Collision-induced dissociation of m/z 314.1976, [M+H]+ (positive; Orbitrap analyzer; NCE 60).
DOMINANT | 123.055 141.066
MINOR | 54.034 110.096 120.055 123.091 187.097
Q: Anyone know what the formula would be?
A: C17H23N5O
Q: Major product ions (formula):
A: 123.055 C6H7N2O+
Q: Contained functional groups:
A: amide, piperidine, pyrrolidine, pyrazole
Q: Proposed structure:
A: Cc1cnn(C2CC3CCC(C2)N3C(=O)c2cc(C)n(C)n2)c1
